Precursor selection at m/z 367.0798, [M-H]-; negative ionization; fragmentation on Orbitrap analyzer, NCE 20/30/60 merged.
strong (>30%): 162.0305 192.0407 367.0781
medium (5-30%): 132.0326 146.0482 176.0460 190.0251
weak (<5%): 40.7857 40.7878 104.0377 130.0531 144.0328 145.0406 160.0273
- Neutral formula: C16H12N6O5
- Ontology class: Organoheterocyclic compounds > Benzimidazoles
- Top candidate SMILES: O=[N+]([O-])c1ccc2nc(COCc3nc4ccc([N+](=O)[O-])cc4[nH]3)[nH]c2c1
